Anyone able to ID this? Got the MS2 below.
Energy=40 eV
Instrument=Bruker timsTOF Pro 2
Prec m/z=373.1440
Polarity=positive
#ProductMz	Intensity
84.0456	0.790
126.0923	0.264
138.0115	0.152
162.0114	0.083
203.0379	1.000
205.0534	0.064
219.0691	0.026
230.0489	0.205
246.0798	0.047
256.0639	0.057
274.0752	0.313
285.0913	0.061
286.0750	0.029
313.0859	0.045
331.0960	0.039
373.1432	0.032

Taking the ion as [M+H]+, the neutral mass is 373.1440 - 1.0073 = 372.1367 Da.
Taking C19H21ClN4O2 from the 105 candidates at 10 ppm (+3.8 ppm error, RDBE 11).
Fragments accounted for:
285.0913 C15H14ClN4+, loss of C4H8O2
274.0752 C14H13ClN3O+, loss of C5H9NO
256.0639 C14H11ClN3+, loss of C5H11NO2
246.0798 C13H13ClN3+, loss of C6H9NO2
230.0489 C12H9ClN3+, loss of C7H13NO2
205.0534 C11H10ClN2+, loss of C8H12N2O2
203.0379 C11H8ClN2+, loss of C8H14N2O2
126.0923 C7H12NO+, loss of C12H10ClN3O
84.0456 C4H6NO+, loss of C15H16ClN3O
Putative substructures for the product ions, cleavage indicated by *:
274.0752 *CC(*)NC(=O)c1cc(C)nc(-c2ccc(Cl)cc2)n1
205.0534 *c1cc(C)nc(-c2ccc(Cl)cc2)n1
203.0379 *c1cc(C)nc(-c2ccc(Cl)cc2)n1
126.0923 *C1CCN(C(C)C)C1=O
What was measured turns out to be Cc1cc(C(=O)NC2CCN(C(C)C)C2=O)nc(-c2ccc(Cl)cc2)n1, i.e. C19H21ClN4O2.
